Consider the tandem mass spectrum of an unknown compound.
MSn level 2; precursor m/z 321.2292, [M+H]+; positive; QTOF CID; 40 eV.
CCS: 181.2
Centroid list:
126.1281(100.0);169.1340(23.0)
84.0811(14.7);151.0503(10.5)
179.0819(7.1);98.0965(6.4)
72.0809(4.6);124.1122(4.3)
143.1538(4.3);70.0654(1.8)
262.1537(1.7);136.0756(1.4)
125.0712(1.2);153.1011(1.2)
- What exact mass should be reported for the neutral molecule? 320.2212
- Write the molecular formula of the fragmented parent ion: C17H29N4O2+
- Write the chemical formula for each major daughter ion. 179.0819 C9H11N2O2+, 169.1340 C9H17N2O+, 151.0503 C7H7N2O2+, 126.1281 C8H16N+, 124.1122 C8H14N+, 98.0965 C6H12N+, 84.0811 C5H10N+, 72.0809 C4H10N+
- Fragment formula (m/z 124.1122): C8H14N+
- Identify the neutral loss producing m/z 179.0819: C8H18N2
- Diagnostic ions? 84.0811 = tetrahydropyridinium (piperidine type)
- What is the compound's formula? C17H28N4O2
- What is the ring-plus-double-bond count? 6
- Which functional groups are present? tertiary amine; urea; pyridine; piperidine
- Structure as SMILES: CCCN1CCC(NC(=O)NCc2ccnc(OCC)c2)CC1
